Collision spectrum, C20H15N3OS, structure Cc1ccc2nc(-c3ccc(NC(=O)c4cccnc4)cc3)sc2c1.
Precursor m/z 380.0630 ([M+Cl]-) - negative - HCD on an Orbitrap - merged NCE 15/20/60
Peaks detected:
41.998	9	CNO-
239.065	3	C14H11N2S-
265.043	6	C15H9N2OS-
344.086	100	C20H14N3OS-
